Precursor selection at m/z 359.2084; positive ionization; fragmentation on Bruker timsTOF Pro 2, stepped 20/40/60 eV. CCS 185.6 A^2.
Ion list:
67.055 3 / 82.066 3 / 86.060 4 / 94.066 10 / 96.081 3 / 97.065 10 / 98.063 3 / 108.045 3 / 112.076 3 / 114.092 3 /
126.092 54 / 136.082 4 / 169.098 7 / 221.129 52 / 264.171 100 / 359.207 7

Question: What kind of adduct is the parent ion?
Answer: [M+H]+
Question: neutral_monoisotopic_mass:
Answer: 358.2005
Question: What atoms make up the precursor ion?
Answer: C19H27N4O3+
Question: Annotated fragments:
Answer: 264.171 C14H22N3O2+, 221.129 C12H17N2O2+, 126.092 C7H12NO+, 108.045 C6H6NO+, 97.065 C6H9O+, 96.081 C6H10N+, 94.066 C6H8N+, 86.060 C4H8NO+
Question: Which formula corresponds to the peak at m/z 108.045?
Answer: C6H6NO+
Question: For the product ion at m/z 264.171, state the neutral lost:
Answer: C5H5NO
Question: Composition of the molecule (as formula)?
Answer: C19H26N4O3
Question: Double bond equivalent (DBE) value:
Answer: 9
Question: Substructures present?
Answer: methoxy, tertiary amine, pyridine, pyrrolidine
Question: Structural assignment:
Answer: COC1CC(COc2cccnc2)N(Cc2nc(C3CCCC3)no2)C1
Question: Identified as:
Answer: 3-{[(2S,4R)-1-[(3-cyclopentyl-1,2,4-oxadiazol-5-yl)methyl]-4-methoxypyrrolidin-2-yl]methoxy}pyridine
